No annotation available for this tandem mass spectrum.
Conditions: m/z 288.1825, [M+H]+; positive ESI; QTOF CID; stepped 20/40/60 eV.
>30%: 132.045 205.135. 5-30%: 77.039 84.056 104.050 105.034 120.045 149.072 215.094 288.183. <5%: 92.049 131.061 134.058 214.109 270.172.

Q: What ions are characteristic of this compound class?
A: 105.034 = benzoyl, 77.039 = phenyl
Q: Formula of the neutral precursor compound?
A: C15H21N5O
Q: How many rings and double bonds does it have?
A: 8
Q: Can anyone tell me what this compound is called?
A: N-(butan-2-yl)-2-{[(4-methyl-4H-1,2,4-triazol-3-yl)methyl]amino}benzamide
Q: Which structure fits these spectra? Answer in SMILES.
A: CCC(C)NC(=O)c1ccccc1NCc1nncn1C
